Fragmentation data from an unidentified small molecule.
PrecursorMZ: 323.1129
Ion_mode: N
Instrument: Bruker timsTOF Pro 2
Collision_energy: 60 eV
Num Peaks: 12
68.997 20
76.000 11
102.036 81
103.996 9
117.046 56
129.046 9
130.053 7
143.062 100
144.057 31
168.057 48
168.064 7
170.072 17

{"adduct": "[M-H]-", "neutral_mass": "324.1198", "precursor_ion": "C15H14F3N4O-", "fragments": "170.072 C10H8N3-, 144.057 C8H6N3-, 102.036 C4H5FNO-, 76.000 C2F2N-, 68.997 CF3-", "formula": "C15H15F3N4O", "rdbe": "9", "groups": "amide; aniline nitrogen; benzene ring; pyrrolidine; trifluoromethyl", "smiles": "c1(N2CCCC2C(=O)NCC(F)(F)F)cnc2ccccc2n1"}
